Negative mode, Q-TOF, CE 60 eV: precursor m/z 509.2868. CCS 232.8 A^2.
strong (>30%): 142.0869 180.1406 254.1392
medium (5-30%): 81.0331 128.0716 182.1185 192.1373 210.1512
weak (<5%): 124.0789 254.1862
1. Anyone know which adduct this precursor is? [2M-H]-
2. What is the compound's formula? C13H21NO4
3. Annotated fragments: 254.1392 C13H20NO4-; 180.1406 C11H18NO-; 142.0869 C7H12NO2-
4. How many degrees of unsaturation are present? 4
5. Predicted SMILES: O=C(O)CC1CCN(C(=O)CC2CCCO2)CC1
